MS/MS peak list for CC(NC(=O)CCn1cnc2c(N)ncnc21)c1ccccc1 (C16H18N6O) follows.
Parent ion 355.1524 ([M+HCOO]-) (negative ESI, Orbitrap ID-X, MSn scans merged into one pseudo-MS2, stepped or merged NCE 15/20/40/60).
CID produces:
strong (>30%): 44.9977 134.0471 [C5H4N5-] 309.1471 [C16H17N6O-]
medium (5-30%): 92.0254 107.0363
weak (<5%): 65.0144
